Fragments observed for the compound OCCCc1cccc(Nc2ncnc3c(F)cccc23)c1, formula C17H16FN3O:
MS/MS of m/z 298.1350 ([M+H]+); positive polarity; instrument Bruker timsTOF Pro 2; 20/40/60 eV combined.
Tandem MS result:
m/z, relative abundance [%], label
91.0550, 4, 
115.0548, 7, 
174.0471, 5, 
225.0822, 5, 
238.0787, 12, C14H9FN3+
239.0873, 5, 
251.0868, 5, 
252.0939, 18, C15H11FN3+
253.1035, 16, 
263.0987, 4, C17H12FN2+
280.1251, 9, C17H15FN3+
298.1358, 100, C17H17FN3O+
CCS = 172.7
